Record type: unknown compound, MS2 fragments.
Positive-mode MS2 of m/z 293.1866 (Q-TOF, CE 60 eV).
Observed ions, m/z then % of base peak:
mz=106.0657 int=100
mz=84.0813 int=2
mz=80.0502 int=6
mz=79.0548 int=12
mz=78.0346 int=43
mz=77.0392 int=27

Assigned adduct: [M+H]+. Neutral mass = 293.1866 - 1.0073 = 292.1793 Da.
Formula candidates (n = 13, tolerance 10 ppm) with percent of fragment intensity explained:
C9H24N8OS -0.2 ppm, 11%
C13H25FN2O4 -1.8 ppm, 41%
C16H24N2O3 +2.2 ppm, 100%
C14H21FN6 -6.3 ppm, 100%
C9H21FN8O2 +7.4 ppm, 47%
Although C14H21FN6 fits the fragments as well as C16H24N2O3 does, the formula is C16H24N2O3 (+2.2 ppm, RDBE 6).
The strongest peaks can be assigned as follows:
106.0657 C7H8N+, loss of C9H17NO3
80.0502 C5H6N+, loss of C11H19NO3
79.0548 C6H7+, loss of C10H18N2O3
78.0346 C5H4N+, loss of C11H21NO3
77.0392 C6H5+, loss of C10H20N2O3
Compound: CCc1cccnc1C(=O)N1CC(COC)OC(C)(C)C1; Formula: C16H24N2O3
